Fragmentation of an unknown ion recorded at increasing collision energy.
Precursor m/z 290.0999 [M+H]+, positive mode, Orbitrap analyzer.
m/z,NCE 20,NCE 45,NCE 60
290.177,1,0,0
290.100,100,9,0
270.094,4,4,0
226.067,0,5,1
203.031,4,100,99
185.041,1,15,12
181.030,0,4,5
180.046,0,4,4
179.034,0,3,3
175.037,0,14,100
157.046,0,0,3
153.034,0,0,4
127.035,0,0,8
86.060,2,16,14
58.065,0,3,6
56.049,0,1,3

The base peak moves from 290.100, C13H15F3NO3+, at the lowest energy to 175.037, C8H6F3O+, at the highest.
- What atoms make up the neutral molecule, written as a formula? C13H14F3NO3
- Compound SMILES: O=C(O)c1ccc(CN2CCOCC2)c(C(F)(F)F)c1
